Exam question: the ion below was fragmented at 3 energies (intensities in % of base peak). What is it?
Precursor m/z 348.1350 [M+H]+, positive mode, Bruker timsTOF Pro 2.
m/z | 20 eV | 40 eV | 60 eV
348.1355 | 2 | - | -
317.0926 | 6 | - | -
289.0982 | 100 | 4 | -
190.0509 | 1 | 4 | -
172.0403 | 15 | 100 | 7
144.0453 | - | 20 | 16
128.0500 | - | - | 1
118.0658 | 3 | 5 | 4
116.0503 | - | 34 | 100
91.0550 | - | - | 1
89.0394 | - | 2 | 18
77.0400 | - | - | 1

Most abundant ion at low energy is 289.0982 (C18H13N2O2+); at high energy it is 116.0503 (C8H6N+).
Assign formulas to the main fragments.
289.0982 C18H13N2O2+; 172.0403 C10H6NO2+; 144.0453 C9H6NO+; 116.0503 C8H6N+; 89.0394 C7H5+
Elemental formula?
C20H17N3O3
Canonical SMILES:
C(=O)(NC)C1Cc2ccccc2N1C(=O)c1coc(-c2ccccc2)n1
